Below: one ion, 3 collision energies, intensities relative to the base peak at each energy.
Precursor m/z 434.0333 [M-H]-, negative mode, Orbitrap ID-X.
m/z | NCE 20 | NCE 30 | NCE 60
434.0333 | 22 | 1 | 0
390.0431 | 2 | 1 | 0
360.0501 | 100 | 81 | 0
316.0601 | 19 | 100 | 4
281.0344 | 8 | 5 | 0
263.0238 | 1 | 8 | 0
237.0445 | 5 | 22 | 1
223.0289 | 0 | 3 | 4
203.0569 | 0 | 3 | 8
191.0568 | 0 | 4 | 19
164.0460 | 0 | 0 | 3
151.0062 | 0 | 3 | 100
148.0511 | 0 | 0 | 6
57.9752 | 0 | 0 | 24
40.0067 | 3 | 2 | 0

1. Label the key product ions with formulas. 237.0445 C9H9N4O2S-; 191.0568 C8H7N4O2-; 57.9752 CNS-
2. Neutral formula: C17H14ClN5O5S
3. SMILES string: O=C(O)CCc1nc2c(=O)[nH]c(SCC(=O)Nc3cccc(Cl)c3)nc2[nH]c1=O
